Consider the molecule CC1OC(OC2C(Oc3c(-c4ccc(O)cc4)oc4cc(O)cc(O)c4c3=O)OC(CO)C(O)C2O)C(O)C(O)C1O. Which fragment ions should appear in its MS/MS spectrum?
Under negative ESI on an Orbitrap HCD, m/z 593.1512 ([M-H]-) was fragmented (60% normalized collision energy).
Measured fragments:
#,m/z,I(rel)
1,151.0036,2
2,227.0343,45
3,229.0500,3
4,255.0290,100
5,256.0367,5
6,284.0315,58
7,285.0395,5
